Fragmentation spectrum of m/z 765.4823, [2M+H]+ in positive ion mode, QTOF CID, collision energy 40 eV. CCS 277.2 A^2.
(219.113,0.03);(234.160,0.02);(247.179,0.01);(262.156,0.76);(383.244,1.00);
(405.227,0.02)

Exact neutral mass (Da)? 382.2369
Proposed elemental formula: C22H30N4O2
Can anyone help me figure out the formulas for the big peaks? 383.244 C22H31N4O2+, 262.156 C14H20N3O2+, 219.113 C12H15N2O2+
Structure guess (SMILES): Cc1ccc(NC(=O)C2(CNC(=O)C3(C#N)CCCNC3)CCCC2)cc1C
